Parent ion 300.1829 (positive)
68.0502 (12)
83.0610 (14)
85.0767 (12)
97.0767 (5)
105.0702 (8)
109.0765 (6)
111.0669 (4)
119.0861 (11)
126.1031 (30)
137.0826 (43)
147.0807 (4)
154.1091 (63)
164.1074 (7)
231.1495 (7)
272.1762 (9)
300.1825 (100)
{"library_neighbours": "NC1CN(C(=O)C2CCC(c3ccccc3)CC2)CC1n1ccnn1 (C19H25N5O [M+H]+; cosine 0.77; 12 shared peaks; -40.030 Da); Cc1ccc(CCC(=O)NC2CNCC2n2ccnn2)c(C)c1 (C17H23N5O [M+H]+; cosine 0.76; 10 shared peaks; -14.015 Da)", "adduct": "[M+H]+", "neutral_mass": "299.1746", "formula": "C16H21N5O", "precursor_ion": "C16H22N5O+", "rdbe": "9", "smiles": "Cc1ccccc1CCC(=O)NC1CNCC1n1ccnn1", "instrument": "Bruker timsTOF Pro 2", "collision_energy": "20 eV"}
